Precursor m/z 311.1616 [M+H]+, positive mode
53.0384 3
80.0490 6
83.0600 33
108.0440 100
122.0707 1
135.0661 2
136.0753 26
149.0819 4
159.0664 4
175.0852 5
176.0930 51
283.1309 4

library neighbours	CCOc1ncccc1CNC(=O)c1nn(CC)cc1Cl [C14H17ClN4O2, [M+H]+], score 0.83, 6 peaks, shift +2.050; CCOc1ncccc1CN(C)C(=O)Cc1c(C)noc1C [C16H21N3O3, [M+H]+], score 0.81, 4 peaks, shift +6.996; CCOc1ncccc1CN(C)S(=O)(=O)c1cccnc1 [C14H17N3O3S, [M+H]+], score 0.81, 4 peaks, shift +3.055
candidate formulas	C16H18N6O (+0.4 ppm), C8H20ClFN10 (-0.6 ppm), C14H27ClO5 (-1.2 ppm), C15H22F4O2 (-4.1 ppm), C14H23N4O2P (-5.0 ppm); 18 CHNOPSFCl formulas within 5 ppm
formula	C16H18N6O
fragments	176.0930 C8H10N5+, 136.0753 C8H10NO+, 108.0440 C6H6NO+, 83.0600 C4H7N2+, 80.0490 C5H6N+
smiles	c1cc(OCC)ncc1CNc1cc(-n2ccnc2C)ncn1
instrument	Orbitrap ID-X
collision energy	NCE 60%
